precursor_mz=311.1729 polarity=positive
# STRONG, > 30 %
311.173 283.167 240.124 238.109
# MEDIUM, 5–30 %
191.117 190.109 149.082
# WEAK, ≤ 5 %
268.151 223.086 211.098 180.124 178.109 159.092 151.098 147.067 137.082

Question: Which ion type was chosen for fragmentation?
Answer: [M+H]+
Question: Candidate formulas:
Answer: C15H18N8 (+0.6 ppm), C12H19FN8O (-3.1 ppm), C14H22F4N2O (-3.9 ppm); 11 CHNOPSFCl formulas within 5 ppm
Question: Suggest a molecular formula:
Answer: C15H18N8
Question: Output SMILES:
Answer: CNc1ncc(-c2nnnn2-c2ccccc2)c(CN(C)C)n1
Question: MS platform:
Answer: Orbitrap ID-X
Question: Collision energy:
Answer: NCE 15%
